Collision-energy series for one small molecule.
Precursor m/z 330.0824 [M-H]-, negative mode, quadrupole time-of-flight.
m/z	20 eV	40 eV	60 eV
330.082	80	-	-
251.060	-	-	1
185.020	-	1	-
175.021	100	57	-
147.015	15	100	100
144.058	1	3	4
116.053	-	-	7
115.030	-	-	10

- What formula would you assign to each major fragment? 175.021 C8H5N3S-
- MolecularFormula: C18H13N5S
- Top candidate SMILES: N#Cc1c(CSc2nnc(-c3ccccc3)[nH]2)cn2ccccc12
- Structure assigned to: 2-{[(5-phenyl-4H-1,2,4-triazol-3-yl)sulfanyl]methyl}indolizine-1-carbonitrile
